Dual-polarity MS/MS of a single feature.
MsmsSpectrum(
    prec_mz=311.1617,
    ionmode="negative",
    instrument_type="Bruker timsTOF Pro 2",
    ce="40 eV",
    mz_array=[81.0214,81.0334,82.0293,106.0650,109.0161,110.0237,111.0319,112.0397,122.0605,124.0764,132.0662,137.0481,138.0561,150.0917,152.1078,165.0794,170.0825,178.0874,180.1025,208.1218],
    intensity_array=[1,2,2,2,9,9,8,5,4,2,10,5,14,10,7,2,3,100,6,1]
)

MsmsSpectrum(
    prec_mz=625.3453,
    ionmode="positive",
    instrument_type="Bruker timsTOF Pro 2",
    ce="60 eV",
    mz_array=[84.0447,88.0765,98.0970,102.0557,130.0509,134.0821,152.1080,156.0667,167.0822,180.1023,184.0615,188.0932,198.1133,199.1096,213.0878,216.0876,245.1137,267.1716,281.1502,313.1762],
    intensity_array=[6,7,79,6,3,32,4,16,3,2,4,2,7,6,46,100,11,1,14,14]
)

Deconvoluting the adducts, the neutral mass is 312.1690 from 311.1617 as [M-H]-; 312.1690 from 625.3453 as [2M+H]+.
Give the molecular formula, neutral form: C15H24N2O5. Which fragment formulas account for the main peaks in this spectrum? from the [2M+H]+ precursor, 216.0876 C9H14NO5+, 213.0878 C9H13N2O4+, 156.0667 C7H10NO3+, 134.0821 C5H12NO3+, 98.0970 C6H12N+. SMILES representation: COCCN(CC(=O)O)C(=O)C1CC(=O)N(C2CCCC2)C1. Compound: 2-[1-(1-cyclopentyl-5-oxopyrrolidin-3-yl)-N-(2-methoxyethyl)formamido]acetic acid.
